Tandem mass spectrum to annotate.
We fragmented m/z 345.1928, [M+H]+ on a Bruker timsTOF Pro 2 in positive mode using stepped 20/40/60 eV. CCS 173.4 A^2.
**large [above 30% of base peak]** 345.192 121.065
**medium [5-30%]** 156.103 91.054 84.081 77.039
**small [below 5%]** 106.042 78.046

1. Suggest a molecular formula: C18H24N4O3
2. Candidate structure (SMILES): COc1cccc(COC(C)C(=O)N2CCCC(n3cncn3)C2)c1
3. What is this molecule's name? 2-[(3-methoxyphenyl)methoxy]-1-[3-(1H-1,2,4-triazol-1-yl)piperidin-1-yl]propan-1-one
